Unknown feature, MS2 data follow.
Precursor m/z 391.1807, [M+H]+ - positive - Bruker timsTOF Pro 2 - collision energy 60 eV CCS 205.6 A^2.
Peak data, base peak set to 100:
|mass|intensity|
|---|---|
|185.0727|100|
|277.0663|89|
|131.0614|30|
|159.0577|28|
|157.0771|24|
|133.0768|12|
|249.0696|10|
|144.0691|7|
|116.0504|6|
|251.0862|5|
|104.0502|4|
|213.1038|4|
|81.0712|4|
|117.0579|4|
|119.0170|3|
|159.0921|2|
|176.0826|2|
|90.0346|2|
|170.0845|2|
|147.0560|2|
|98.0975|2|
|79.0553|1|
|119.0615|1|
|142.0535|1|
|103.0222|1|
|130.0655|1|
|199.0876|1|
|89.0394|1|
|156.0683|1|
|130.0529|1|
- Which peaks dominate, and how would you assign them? 157.0771 C10H9N2+, 133.0768 C8H9N2+, 131.0614 C8H7N2+
- Provide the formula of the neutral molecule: C19H26N4O3S
- Rings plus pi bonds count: 9
- What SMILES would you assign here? Cc1nc2cc(C(=O)NC3CCCCC3N)ccc2n1C1CCS(=O)(=O)C1
- Which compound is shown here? N-[(1R,2R)-2-aminocyclohexyl]-1-(1,1-dioxo-1lambda6-thiolan-3-yl)-2-methyl-1H-1,3-benzodiazole-5-carboxamide
